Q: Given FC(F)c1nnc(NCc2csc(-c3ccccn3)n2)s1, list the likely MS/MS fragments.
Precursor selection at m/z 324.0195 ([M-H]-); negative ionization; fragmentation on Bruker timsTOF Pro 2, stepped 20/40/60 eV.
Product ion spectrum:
<pre>
* 324.0198  38% <C12H8F2N5S2->
* 304.0134  100% <C12H7FN5S2->
* 284.0079  11% <C12H6N5S2->
* 252.0348  24%
* 225.0244  45%
* 215.0396  29%
* 186.0133  17%
* 161.0181  20% <C8H5N2S->
* 148.9857  3%
* 146.9894  17%
* 81.9762  6% <C3NS->
</pre>
Collision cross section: 174.9
